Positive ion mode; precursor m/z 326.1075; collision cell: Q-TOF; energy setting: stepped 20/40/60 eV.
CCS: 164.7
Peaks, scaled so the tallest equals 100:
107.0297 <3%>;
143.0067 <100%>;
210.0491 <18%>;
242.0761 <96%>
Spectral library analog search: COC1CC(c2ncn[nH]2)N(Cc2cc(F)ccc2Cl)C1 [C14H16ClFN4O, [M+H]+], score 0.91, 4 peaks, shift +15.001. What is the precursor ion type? [M+H]+. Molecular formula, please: C15H17ClFN3O2. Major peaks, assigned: 242.0761 C12H14ClFNO+, 210.0491 C11H10ClFN+, 143.0067 C7H5ClF+, 107.0297 C7H4F+. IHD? 8. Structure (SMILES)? COC1CC(c2nc(C)no2)N(Cc2c(F)cccc2Cl)C1.
